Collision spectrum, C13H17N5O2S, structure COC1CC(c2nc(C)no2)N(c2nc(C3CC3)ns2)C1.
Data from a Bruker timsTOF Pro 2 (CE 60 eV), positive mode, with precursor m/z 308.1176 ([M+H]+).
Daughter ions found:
strong (>30%): 125.018 [C5H5N2S+] 98.007 89.006 100.022 93.045 [C5H5N2+]
medium (5-30%): 192.060 [C9H10N3S+] 67.042 [C4H5N+] 100.010 [C3H4N2S+] 68.050 [C4H6N+] 166.044 [C7H8N3S+] 92.038 [C5H4N2+] 152.029 [C6H6N3S+] 154.044 [C6H8N3S+] 104.017 83.025 [C3H3N2O+] 98.061 [C5H8NO+]
CCS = 168.9
